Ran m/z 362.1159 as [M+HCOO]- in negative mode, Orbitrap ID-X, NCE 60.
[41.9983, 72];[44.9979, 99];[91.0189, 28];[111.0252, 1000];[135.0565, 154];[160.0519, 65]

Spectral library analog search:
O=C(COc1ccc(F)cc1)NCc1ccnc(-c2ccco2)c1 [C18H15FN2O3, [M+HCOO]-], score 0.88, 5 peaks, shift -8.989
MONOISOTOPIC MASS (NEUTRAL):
317.1176
Formula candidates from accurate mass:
C16H16FN3O3 (+0.4 ppm), C12H15N9S (+1.8 ppm), C13H20ClF4NO (+2.3 ppm), C8H23N5O4S2 (-4.6 ppm), C11H25ClFN3S2 (+4.6 ppm); 26 CHNOPSFCl formulas within 5 ppm
Which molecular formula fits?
C16H16FN3O3
Structure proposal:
c1cc(OCCNC(=O)Nc2cccc(C(N)=O)c2)ccc1F
